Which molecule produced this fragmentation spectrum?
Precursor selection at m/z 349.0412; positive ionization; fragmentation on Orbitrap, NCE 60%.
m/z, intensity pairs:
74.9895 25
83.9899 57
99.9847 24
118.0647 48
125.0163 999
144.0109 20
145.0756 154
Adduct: [M+H]+
Formula: C14H12N4O3S2
Smiles: Cc1ncc(C(=O)NS(=O)(=O)c2cnn(-c3ccccc3)c2)s1
